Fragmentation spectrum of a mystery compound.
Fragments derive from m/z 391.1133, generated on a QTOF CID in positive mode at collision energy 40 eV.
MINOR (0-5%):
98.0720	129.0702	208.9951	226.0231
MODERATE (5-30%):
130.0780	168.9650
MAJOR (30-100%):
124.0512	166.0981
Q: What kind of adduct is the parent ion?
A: [M+H]+
Q: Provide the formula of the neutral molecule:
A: C18H23BrN4O
Q: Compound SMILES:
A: O=C(Nc1cc(C)n(C(C)C)n1)N1CC(Cc2ccccc2Br)C1
Q: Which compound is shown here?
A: 3-[(2-bromophenyl)methyl]-N-[5-methyl-1-(propan-2-yl)-1H-pyrazol-3-yl]azetidine-1-carboxamide
